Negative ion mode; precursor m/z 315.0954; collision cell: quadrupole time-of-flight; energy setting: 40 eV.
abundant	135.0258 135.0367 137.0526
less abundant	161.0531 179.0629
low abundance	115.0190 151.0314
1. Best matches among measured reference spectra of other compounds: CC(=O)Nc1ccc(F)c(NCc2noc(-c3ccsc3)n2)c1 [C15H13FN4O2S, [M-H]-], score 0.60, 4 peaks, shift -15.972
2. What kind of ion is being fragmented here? [M-H]-
3. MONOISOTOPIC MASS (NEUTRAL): 316.1023
4. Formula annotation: C17H14F2N2O2
5. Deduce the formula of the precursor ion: C17H13F2N2O2-
6. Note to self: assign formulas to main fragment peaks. 179.0629 C9H8FN2O-, 137.0526 C7H6FN2-, 135.0367 C7H4FN2-
7. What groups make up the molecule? amide; lactam; benzene ring; aryl fluoride
8. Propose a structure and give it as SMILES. O=C1CCN(C(=O)Cc2cccc(F)c2)c2ccc(F)cc2N1
